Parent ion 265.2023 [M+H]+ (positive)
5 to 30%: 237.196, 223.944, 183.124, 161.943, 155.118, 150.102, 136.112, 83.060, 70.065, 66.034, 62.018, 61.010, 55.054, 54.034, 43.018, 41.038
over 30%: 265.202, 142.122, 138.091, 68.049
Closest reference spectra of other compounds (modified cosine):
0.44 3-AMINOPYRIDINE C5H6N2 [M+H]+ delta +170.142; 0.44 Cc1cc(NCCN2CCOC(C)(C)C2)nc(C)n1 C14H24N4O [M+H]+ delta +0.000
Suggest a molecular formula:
C14H24N4O
What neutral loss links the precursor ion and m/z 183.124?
C6H10
Number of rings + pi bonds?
5
Structure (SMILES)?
CC1(Cn2cc(CNC3CCCCC3)nn2)COC1
Which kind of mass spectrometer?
Orbitrap ID-X
CE:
stepped or merged NCE 20/30/45/60
